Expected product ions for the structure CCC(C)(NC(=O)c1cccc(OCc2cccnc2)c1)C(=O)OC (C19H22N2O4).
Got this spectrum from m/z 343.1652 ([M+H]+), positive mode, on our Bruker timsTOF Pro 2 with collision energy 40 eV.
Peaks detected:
HIGH [above 30% of base peak]:
156.0816; 212.0712
MID [5-30%]:
92.0505; 184.0768
LOW [below 5%]:
120.0214; 129.0707; 130.0673; 154.0661; 155.0735; 166.0659; 167.0732; 183.0688
CCS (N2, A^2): 176.2
